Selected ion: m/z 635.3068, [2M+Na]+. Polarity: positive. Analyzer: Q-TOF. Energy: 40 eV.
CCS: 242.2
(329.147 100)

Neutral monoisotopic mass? 306.1580. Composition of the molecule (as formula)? C16H22N2O4. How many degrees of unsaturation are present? 7.
